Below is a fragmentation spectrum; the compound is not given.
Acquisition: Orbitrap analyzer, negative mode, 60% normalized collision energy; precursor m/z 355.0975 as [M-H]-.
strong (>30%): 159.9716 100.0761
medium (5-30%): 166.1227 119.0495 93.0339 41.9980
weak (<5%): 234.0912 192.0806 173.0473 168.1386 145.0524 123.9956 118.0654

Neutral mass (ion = [M-H]-): 355.0975 + 1.0073 = 356.1048 Da.
Taking C17H22Cl2N2O2 from the 56 candidates at 5 ppm (-3.0 ppm error, RDBE 7).
Can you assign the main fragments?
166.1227 C10H16NO-, loss of C7H5Cl2NO
159.9716 C6H4Cl2N-, loss of C11H17NO2
100.0761 C5H10NO-, loss of C12H11Cl2NO
93.0339 C6H5O-, loss of C11H16Cl2N2O
41.9980 CNO-, loss of C16H21Cl2NO; cyanate
The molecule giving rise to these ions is CC(C)(C)C(=O)N1CCC(C(=O)Nc2ccc(Cl)c(Cl)c2)CC1 (C17H22Cl2N2O2).
